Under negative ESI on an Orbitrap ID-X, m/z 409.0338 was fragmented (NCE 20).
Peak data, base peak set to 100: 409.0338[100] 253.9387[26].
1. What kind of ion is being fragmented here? [M-H]-
2. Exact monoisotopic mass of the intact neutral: 410.0412
3. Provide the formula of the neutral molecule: C16H19BrN4O2S
4. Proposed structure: CC(C)(C)C(=O)NCCC(=O)Nc1nc(-c2ccc(Br)cn2)cs1
